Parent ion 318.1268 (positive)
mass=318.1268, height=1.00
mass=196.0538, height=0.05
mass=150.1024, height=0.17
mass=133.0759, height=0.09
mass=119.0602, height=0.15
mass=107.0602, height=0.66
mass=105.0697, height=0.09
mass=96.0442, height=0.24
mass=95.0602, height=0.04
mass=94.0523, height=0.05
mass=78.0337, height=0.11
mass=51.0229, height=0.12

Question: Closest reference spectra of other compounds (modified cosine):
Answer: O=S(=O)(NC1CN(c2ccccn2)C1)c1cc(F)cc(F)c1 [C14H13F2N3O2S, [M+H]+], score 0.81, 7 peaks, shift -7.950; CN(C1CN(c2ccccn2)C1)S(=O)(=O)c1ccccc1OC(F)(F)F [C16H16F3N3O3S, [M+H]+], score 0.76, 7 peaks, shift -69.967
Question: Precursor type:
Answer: [M+H]+
Question: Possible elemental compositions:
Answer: C16H19N3O2S (-0.9 ppm), C14H21FNO4P (+0.9 ppm), C12H22ClF2NO4 (-3.2 ppm), C18H20ClNO2 (+4.0 ppm); 24 CHNOPSFCl formulas within 5 ppm
Question: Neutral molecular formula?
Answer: C16H19N3O2S
Question: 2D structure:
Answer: O=S(=O)(CCc1ccccc1)NC1CN(c2ccccn2)C1
Question: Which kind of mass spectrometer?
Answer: Orbitrap ID-X, MSn scans merged into one pseudo-MS2
Question: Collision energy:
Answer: stepped or merged NCE 20/40/45/60
